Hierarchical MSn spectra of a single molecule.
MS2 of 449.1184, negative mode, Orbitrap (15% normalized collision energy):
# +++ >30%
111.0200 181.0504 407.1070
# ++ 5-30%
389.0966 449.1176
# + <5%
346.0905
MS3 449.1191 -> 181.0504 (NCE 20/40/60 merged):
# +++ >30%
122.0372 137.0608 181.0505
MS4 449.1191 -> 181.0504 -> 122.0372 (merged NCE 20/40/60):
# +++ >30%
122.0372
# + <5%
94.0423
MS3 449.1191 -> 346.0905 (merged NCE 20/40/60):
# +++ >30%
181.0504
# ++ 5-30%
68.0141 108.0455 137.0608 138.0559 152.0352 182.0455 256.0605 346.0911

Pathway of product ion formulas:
C20H21N2O10- -(C11H12N2O6)-> C9H9O4- -(C2H3O2)-> C7H6O2-
adduct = [M-H]-
formula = C20H22N2O10
np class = Carbohydrates > Nucleosides > Pyrimidine nucleos(t)ides
smiles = COc1cc(O)cc(C)c1C(=O)OC1C(CO)OC(n2ccc(=O)[nH]c2=O)C1OC(C)=O
name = kipukasin B
reported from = Aspergillus versicolor
